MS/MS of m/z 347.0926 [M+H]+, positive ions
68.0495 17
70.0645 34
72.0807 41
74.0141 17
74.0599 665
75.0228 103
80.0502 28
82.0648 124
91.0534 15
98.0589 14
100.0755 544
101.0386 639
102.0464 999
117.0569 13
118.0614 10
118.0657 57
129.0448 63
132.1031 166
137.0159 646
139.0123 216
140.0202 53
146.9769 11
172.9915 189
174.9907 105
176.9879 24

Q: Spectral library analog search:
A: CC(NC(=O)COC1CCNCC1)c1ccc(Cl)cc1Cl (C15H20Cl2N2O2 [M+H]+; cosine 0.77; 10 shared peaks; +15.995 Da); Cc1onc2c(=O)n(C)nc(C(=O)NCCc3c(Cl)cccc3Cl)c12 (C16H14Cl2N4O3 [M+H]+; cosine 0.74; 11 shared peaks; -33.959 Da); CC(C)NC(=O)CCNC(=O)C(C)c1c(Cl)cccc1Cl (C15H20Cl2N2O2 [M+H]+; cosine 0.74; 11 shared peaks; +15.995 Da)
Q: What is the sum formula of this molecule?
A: C15H20Cl2N2O3
Q: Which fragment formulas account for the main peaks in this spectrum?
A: 172.9915 C8H7Cl2+, 137.0159 C8H6Cl+, 132.1031 C6H14NO2+, 102.0464 C8H6+, 101.0386 C8H5+, 100.0755 C5H10NO+, 82.0648 C5H8N+, 74.0599 C3H8NO+
Q: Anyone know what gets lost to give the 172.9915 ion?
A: C7H14N2O3
Q: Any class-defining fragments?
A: 100.0755 = methylene-morpholinium
Q: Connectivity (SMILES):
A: COCC1CN(C(=O)NC(C)c2cccc(Cl)c2Cl)CCO1
Q: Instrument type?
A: Bruker timsTOF Pro 2
Q: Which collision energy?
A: 60 eV
Q: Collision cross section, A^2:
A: 172.3
